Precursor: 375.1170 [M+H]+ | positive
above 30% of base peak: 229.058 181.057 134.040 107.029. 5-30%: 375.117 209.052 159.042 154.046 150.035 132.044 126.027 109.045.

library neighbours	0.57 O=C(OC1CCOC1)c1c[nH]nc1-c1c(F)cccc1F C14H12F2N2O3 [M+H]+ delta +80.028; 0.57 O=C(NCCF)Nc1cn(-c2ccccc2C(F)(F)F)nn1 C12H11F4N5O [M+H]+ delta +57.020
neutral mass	374.1103
formula	C17H13F3N6O
fragments	229.058 C10H8F3N2O+, 181.057 C9H7F2N2+, 134.040 C8H5FN+
class	Tetrazoles
groups	amide; benzene ring; trifluoromethyl
smiles	c1(-c2ccccc2)nnn(CC(=O)NN=Cc2ccccc2C(F)(F)F)n1
instrument	Orbitrap ID-X, MSn scans merged into one pseudo-MS2
collision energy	merged NCE 20/30/40/60
